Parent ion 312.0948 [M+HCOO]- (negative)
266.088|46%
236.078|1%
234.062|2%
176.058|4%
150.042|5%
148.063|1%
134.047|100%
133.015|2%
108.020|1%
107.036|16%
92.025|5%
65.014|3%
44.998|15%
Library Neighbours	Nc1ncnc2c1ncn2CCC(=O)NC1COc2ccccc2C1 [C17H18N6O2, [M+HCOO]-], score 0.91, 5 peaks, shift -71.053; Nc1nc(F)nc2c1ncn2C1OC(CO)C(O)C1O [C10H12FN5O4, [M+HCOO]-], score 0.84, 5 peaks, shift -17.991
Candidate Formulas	C8H15F2N5OS (+0.2 ppm), C10H13N5O4 (-0.6 ppm), C10H19ClFN3S (-2.3 ppm), C12H20Cl2FN (+3.4 ppm), C11H14FN5S (+4.5 ppm); 9 CHNOPSFCl formulas within 5 ppm
Formula	C10H13N5O4
Instrument	Orbitrap ID-X, MSn scans merged into one pseudo-MS2
Collision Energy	merged NCE 15/20/40/60
